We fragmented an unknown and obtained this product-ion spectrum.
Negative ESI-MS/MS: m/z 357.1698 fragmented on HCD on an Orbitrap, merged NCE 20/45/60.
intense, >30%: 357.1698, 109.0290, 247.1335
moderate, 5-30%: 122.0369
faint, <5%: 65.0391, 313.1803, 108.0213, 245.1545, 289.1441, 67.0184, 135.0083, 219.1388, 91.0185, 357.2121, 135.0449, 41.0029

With [M-H]- as the ion type, we get M = 357.1698 + 1.0073 = 358.1771.
Candidates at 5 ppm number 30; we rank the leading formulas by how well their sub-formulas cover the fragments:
C15H27N4O4P +0.2 ppm, 100%
C16H27ClN4O3 -0.3 ppm, 100%
C21H26O5 -2.6 ppm, 100%
Parsimony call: C21H26O5 (-2.6 ppm, RDBE 9) beats C15H27N4O4P, which covers the fragments equally but needs more heteroatom kinds.
Top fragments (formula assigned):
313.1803 C20H25O3-, loss of CO2
247.1335 C15H19O3-, loss of C6H6O2
122.0369 C7H6O2-, loss of C14H19O3
109.0290 C6H5O2-, loss of C15H20O3
65.0391 C5H5-, loss of C16H20O5
The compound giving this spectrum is Malabaricone C, C21H26O5, SMILES O=C(CCCCCCCCc1ccc(O)c(O)c1)c1c(O)cccc1O.
